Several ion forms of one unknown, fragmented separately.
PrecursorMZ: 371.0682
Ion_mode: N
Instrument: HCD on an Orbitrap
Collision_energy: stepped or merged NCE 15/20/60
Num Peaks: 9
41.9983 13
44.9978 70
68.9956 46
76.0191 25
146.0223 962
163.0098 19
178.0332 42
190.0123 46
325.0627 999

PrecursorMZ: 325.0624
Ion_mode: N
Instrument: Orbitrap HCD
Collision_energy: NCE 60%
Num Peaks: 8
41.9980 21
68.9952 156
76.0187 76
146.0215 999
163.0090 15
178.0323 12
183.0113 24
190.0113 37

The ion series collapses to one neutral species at 326.0700 from 371.0682 as [M+HCOO]-; 326.0697 from 325.0624 as [M-H]-.
1. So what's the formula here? C15H13F3N2OS
2. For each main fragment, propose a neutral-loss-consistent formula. from the [M+HCOO]- precursor, 325.0627 C15H12F3N2OS-, 178.0332 C9H8NOS-, 146.0223 C6H3F3N-, 68.9956 CF3-
3. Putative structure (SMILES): FC(F)(F)c1ccc(C(=O)NCC2(c3ccsc3)CC2)cn1
